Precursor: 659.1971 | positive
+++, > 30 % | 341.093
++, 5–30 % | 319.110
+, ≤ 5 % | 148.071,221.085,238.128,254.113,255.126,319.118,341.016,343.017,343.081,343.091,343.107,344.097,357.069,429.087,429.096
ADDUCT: [2M+Na]+
NEUTRAL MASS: 318.1038
FORMULA: C16H18N2O3S
INSTRUMENT: Bruker timsTOF Pro 2
COLLISION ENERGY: 20/40/60 eV combined
CCS: 235.4
